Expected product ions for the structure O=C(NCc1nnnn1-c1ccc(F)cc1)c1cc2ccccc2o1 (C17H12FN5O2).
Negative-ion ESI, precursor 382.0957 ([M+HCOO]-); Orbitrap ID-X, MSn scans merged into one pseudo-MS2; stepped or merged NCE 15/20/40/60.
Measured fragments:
293.0729:100 336.0901:89 135.0361:76 42.0095:20 117.0345:15 41.9983:12 245.0715:10 198.0430:7 41.0144:4 190.0421:4 175.0310:3 238.0669:3 115.0300:3 281.0730:3
